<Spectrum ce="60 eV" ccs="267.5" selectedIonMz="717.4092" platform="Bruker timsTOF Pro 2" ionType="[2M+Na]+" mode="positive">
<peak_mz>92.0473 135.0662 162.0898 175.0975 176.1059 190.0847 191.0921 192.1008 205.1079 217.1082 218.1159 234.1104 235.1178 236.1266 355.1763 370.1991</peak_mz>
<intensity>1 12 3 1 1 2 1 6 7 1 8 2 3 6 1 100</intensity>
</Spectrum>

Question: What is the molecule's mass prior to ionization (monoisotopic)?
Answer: 347.2097
Question: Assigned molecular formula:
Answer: C20H29NO4
Question: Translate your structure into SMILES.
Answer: Cc1cc(C)c(OCC(=O)N2CCCC2C2COCCC2O)c(C)c1
